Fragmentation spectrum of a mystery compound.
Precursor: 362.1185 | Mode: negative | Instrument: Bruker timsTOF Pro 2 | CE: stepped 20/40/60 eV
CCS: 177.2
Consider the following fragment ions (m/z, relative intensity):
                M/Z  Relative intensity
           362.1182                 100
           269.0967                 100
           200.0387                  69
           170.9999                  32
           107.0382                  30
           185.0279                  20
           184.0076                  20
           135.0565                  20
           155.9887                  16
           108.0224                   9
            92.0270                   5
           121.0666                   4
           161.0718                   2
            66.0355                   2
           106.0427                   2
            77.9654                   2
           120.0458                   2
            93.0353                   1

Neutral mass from [M-H]-: 362.1185 + 1.0073 = 363.1258 Da.
Within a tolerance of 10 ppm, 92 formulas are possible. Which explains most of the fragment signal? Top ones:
C10H21N9O2S2 -0.5 ppm, 100%
C16H19FN5O2P -0.7 ppm, 99%
C17H21N3O4S +1.4 ppm, 100%
C14H22FN3O5S -1.8 ppm, 100%
C12H22ClN7O2S +3.7 ppm, 100%
Although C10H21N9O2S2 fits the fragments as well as C17H21N3O4S does, the formula is C17H21N3O4S (+1.4 ppm, RDBE 9).
What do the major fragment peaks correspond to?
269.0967 C12H17N2O3S-, loss of C5H3NO
200.0387 C8H10NO3S-, loss of C9H10N2O
185.0279 C8H9O3S-, loss of C9H11N3O
184.0076 C7H6NO3S-, loss of C10H14N2O
170.9999 C6H5NO3S-, loss of C11H15N2O
135.0565 C7H7N2O-, loss of C10H13NO3S
107.0382 C6H5NO-, loss of C11H15N2O3S
These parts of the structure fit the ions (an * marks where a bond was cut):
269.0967 *N1CCN(S(=O)(=O)c2ccc(OCC)cc2)CC1
200.0387 *N(*)S(=O)(=O)c1ccc(OCC)cc1
185.0279 *S(=O)(=O)c1ccc(OCC)cc1
These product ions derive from CCOc1ccc(S(=O)(=O)N2CCN(C(=O)c3ccc[nH]3)CC2)cc1, molecular formula C17H21N3O4S.
